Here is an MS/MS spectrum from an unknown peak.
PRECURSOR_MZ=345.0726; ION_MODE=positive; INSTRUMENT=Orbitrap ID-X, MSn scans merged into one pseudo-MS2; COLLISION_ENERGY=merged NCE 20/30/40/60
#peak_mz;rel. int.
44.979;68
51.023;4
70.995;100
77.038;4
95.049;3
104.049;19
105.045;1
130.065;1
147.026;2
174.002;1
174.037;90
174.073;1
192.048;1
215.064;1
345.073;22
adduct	[M+H]+
formula	C17H16N2O2S2
smiles	Cc1ccc(S(=O)(=O)NCc2csc(-c3ccccc3)n2)cc1
